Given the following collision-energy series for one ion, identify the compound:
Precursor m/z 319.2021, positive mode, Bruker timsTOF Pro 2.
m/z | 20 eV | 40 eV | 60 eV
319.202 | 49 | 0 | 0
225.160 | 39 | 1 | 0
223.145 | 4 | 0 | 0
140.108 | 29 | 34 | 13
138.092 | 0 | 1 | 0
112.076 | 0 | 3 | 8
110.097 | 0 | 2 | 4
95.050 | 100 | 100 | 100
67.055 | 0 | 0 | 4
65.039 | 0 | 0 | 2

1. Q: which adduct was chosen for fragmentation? [M+H]+
2. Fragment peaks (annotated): 225.160 C12H21N2O2+, 140.108 C8H14NO+, 95.050 C6H7O+
3. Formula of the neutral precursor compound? C18H26N2O3
4. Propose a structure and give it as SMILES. Cc1ccc(CN(C(=O)CN2CCOC3CCCC32)C2CC2)o1
